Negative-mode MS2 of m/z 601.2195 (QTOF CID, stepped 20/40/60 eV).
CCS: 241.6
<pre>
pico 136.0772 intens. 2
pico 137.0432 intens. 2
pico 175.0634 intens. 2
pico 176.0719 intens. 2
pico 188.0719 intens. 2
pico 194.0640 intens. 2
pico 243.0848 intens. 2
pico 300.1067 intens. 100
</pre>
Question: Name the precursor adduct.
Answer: [2M-H]-
Question: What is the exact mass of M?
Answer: 301.1136
Question: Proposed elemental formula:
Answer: C17H19NO2S
Question: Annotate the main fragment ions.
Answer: 300.1067 C17H18NO2S-
Question: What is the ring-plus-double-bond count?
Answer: 9
Question: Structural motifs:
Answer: amide; phenol; benzene ring; thiophene
Question: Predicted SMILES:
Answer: Cc1ccc(C2CC2C(=O)N(C)Cc2cccc(O)c2)s1
Question: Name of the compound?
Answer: N-[(3-hydroxyphenyl)methyl]-N-methyl-2-(5-methylthiophen-2-yl)cyclopropane-1-carboxamide
